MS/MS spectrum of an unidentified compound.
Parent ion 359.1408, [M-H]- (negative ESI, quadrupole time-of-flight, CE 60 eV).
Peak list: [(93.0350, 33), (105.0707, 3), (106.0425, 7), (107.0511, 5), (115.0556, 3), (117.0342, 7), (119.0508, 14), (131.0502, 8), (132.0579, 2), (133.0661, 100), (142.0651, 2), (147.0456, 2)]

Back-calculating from [M-H]-, 359.1408 + 1.0073 yields a neutral mass of 360.1481 Da.
Accurate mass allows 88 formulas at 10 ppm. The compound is C22H20N2O3 (+1.9 ppm, 14 rings plus double bonds).
So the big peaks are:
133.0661 C9H9O-, loss of C13H10N2O2
131.0502 C9H7O-, loss of C13H12N2O2
119.0508 C8H7O-, loss of C14H12N2O2
117.0342 C8H5O-, loss of C14H14N2O2
115.0556 C9H7-, loss of C13H12N2O3
107.0511 C7H7O-, loss of C15H12N2O2
106.0425 C7H6O-, loss of C15H13N2O2
93.0350 C6H5O-, loss of C16H14N2O2
Pieces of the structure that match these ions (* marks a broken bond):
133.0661 *C1COc2ccccc2C1
131.0502 *C1COc2ccccc2C1
119.0508 *COc1ccccc1C*
117.0342 *COc1ccccc1C*
Final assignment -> N-[(2-phenoxypyridin-4-yl)methyl]-3,4-dihydro-2H-1-benzopyran-3-carboxamide, C22H20N2O3, O=C(NCc1ccnc(Oc2ccccc2)c1)C1COc2ccccc2C1
